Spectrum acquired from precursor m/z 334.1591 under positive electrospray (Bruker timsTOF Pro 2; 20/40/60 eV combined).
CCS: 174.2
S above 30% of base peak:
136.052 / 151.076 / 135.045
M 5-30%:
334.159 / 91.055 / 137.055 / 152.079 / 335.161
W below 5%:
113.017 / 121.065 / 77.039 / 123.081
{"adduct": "[M+H]+", "formula": "C17H23N3O2S", "smiles": "COc1cccc(CNC2CCN(c3nccs3)CC2)c1OC", "name": "N-[(2,3-dimethoxyphenyl)methyl]-1-(1,3-thiazol-2-yl)piperidin-4-amine"}
